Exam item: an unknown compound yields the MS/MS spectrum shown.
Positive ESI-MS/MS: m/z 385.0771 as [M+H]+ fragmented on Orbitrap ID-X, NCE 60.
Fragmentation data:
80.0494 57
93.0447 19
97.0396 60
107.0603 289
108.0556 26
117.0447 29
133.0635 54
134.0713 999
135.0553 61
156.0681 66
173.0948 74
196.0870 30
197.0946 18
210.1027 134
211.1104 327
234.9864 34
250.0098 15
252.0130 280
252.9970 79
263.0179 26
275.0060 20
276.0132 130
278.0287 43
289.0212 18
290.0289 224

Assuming [M+H]+, subtracting the adduct gives 385.0771 - 1.0073 = 384.0698 Da for the neutral.
The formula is C17H17BrN6 (0.0 ppm, RDBE 12).
Main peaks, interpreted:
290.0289 C13H13BrN3+, loss of C4H5N3
276.0132 C12H11BrN3+, loss of C5H7N3
252.0130 C10H11BrN3+, loss of C7H7N3
211.1104 C13H13N3+, loss of C4H5BrN3
210.1027 C13H12N3+, loss of C4H6BrN3
134.0713 C7H8N3+, loss of C10H10BrN3
107.0603 C6H7N2+, loss of C11H11BrN4
Possible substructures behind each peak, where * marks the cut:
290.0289 *CC(C*)Nc1ccc2c(C)c(Br)c(C)nc2n1
252.0130 *Nc1ccc2c(C)c(Br)c(C)nc2n1
134.0713 *C1CN(c2cnccn2)C1
Here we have 6-bromo-5,7-dimethyl-N-[1-(pyrazin-2-yl)azetidin-3-yl]-1,8-naphthyridin-2-amine, C17H17BrN6, whose SMILES is Cc1nc2nc(NC3CN(c4cnccn4)C3)ccc2c(C)c1Br.
